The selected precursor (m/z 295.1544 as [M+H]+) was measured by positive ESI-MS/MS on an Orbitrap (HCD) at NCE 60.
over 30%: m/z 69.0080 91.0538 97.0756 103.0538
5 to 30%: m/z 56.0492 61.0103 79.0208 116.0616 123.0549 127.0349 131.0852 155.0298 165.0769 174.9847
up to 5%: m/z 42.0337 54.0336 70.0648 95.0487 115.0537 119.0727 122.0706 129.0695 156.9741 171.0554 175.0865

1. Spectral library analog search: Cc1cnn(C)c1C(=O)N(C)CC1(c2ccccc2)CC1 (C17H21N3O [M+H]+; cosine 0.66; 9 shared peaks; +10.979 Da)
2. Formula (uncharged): C17H18N4O
3. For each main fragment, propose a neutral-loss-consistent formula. 165.0769 C7H9N4O+; 131.0852 C10H11+; 123.0549 C6H7N2O+; 116.0616 C9H8+; 103.0538 C8H7+; 97.0756 C5H9N2+; 91.0538 C7H7+; 69.0080 C2HN2O+
4. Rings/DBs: 11
5. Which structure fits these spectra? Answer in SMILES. Cc1cnn(C)c1-c1nc(C2(c3ccccc3)CCC2)no1
